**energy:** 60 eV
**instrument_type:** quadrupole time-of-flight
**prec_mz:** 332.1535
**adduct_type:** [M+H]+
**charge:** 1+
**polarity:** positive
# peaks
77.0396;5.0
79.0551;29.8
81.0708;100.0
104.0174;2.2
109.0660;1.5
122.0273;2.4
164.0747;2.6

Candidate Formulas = C15H25NO5S (+2.7 ppm), C11H25NO10 (-4.9 ppm), C16H18FN5O2 (+5.3 ppm); 42 CHNOPSFCl formulas within 10 ppm
Formula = C15H25NO5S
Smiles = COC(=O)C1CCC(C(=O)N2CCC(C)S(=O)(=O)CC2)CC1
